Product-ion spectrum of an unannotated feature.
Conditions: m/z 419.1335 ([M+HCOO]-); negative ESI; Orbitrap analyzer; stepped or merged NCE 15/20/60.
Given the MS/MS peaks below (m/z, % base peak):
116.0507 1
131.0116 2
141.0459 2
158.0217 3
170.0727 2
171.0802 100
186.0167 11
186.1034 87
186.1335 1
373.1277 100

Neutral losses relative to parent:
CH2O2 (formic acid from the adduct) to 373.1277
Q: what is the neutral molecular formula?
C19H17F3N4O
Please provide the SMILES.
Cc1nn(C)c(NC(=O)NCc2cc(F)c(F)c(F)c2)c1-c1ccccc1
